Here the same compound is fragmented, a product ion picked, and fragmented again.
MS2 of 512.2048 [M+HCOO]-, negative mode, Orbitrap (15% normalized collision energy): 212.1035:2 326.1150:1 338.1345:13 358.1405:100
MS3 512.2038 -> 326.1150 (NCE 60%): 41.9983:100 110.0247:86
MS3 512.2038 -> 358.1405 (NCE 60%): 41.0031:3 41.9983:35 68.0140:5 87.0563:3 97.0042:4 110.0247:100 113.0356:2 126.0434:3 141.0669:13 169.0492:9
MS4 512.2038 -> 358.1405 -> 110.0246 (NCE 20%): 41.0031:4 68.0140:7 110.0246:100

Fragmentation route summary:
C23H31FN3O9- -(C6H15FO5)-> C17H16N3O4-
C23H31FN3O9- -(C5H11FO4)-> C18H20N3O5- -(C13H16N2O3)-> C5H4NO2-
1. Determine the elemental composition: C22H30FN3O7
2. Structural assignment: CC(C)C(NC(=O)OCc1ccccc1)C(=O)NC(C)C(=O)NC(CC(=O)OC)C(=O)CF
